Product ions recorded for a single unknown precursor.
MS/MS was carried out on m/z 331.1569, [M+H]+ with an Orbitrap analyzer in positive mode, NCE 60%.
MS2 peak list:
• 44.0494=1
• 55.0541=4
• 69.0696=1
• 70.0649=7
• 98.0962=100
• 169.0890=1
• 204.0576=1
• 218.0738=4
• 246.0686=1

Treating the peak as [M+H]+ leaves a neutral of 331.1569 - 1.0073 = 330.1496 Da.
Of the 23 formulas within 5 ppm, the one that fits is C19H23ClN2O (-0.8 ppm, RDBE 9).
Candidate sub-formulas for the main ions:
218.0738 C13H13ClN+, loss of C6H11NO
98.0962 C6H12N+, loss of C13H12ClNO
70.0649 C4H8N+, loss of C15H16ClNO
55.0541 C4H7+, loss of C15H17ClN2O
Q: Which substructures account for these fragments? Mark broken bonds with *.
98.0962 *CN1CCCCC1
Correct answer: Clc1ccc(-n2c(C)cc(C(=O)CN3CCCCC3)c2C)cc1 with formula C19H23ClN2O
What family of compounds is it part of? Organoheterocyclic compounds > Pyrroles > Substituted pyrroles
